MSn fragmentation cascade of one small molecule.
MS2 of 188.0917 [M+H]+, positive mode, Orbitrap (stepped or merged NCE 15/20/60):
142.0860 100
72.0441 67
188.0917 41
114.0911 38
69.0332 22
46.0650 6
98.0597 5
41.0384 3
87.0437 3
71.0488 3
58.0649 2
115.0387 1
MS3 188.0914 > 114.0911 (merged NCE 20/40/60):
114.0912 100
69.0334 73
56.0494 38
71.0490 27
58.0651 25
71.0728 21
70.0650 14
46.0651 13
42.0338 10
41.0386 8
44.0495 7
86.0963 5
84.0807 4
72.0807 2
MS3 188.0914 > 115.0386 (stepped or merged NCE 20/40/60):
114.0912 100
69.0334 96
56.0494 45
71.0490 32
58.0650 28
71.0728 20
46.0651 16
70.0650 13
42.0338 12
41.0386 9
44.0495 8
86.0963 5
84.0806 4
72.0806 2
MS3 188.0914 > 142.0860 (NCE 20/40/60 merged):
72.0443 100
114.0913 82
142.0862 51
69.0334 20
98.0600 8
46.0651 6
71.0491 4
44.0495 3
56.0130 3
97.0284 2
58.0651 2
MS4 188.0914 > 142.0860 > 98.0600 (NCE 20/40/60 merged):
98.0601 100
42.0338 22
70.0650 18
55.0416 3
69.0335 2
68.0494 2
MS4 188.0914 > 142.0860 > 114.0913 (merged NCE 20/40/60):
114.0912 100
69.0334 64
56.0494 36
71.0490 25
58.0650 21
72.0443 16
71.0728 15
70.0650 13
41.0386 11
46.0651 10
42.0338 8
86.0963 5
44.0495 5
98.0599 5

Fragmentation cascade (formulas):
C8H14NO4+ -(C2H2O3)-> C6H12NO+
C8H14NO4+ -(C3H7NO)-> C5H7O3+
C8H14NO4+ -(CH2O2)-> C7H12NO2+ -(C2H4O)-> C5H8NO+
C8H14NO4+ -(CH2O2)-> C7H12NO2+ -(CO)-> C6H12NO+
Provide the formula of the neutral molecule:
C8H13NO4
Which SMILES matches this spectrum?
CN(C)C(=O)C1CCC(C(=O)O)O1
